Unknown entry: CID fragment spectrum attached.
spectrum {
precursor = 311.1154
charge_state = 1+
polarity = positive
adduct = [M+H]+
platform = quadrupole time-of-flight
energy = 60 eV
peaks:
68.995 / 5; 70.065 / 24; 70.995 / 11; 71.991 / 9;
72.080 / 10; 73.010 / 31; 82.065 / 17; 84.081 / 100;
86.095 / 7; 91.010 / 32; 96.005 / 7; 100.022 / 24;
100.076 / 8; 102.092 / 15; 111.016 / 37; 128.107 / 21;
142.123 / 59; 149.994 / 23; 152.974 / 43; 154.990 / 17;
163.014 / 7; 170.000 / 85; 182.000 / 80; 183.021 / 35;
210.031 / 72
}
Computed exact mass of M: 310.1075. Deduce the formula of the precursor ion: C11H18F3N4OS+. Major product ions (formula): 210.031 C6H7F3N3S+, 182.000 C4H3F3N3S+, 170.000 C3H3F3N3S+, 142.123 C8H16NO+, 84.081 C5H10N+. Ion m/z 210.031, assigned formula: C6H7F3N3S+. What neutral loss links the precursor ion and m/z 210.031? C5H11NO. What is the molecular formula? C11H17F3N4OS. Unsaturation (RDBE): 4. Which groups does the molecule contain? tertiary amine, morpholine, trifluoromethyl. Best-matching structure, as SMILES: FC(F)(F)c1nnc(NCC(C)N2CCOCC2C)s1.
